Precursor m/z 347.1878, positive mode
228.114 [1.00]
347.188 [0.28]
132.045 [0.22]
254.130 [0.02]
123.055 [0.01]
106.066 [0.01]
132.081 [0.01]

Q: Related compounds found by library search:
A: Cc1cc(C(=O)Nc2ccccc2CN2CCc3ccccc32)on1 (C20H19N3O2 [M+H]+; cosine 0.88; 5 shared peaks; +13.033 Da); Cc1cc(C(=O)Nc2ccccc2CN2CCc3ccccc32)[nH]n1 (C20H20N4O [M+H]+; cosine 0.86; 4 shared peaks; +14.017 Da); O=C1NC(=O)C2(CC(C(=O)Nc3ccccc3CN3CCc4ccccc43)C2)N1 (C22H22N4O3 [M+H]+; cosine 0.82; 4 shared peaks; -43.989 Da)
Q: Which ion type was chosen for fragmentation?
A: [M+H]+
Q: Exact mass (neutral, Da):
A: 346.1794
Q: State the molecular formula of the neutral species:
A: C21H22N4O
Q: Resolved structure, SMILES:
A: Cc1cc(C(=O)Nc2ccccc2CN2CCc3ccccc32)n(C)n1
Q: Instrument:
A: Bruker timsTOF Pro 2
Q: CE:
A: 20 eV
Q: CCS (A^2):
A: 182.7
